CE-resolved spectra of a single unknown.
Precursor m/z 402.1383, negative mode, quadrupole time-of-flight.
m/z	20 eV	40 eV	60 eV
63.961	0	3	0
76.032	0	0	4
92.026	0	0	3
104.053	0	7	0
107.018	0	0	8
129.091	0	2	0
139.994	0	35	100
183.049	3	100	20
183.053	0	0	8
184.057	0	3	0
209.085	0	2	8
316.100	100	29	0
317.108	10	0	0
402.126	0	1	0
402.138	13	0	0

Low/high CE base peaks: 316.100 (C17H18NO3S-) / 139.994 (C6H4O2S-).
{"adduct": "[M-H]-", "formula": "C21H25NO5S", "smiles": "CC(CN(Cc1ccccc1)C(=O)c1ccc(S(=O)(=O)C(C)C)cc1)C(=O)O"}
